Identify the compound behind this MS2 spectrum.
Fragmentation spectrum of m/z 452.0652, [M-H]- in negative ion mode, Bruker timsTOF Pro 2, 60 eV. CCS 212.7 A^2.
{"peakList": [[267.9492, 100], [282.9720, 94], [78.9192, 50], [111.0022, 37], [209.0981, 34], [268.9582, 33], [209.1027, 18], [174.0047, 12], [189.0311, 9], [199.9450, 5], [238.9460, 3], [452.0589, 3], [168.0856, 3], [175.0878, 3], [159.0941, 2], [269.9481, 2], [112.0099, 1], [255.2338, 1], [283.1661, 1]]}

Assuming [M-H]-, subtracting the adduct gives 452.0652 + 1.0073 = 453.0725 Da for the neutral.
Elemental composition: C19H24BrN3O3S, +0.7 ppm, RDBE 9.
Breaking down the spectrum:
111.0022 C4H3N2S-, loss of C15H20BrNO3
78.9192 Br-, loss of C19H23N3O3S; bromide
Possible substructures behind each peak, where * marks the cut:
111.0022 *Cc1csc(N*)n1
Everything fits 4-bromo-3,5-dimethoxy-N-{4-[(3-methylpiperidin-1-yl)methyl]-1,3-thiazol-2-yl}benzamide, C19H24BrN3O3S, SMILES COc1cc(C(=O)Nc2nc(CN3CCCC(C)C3)cs2)cc(OC)c1Br.
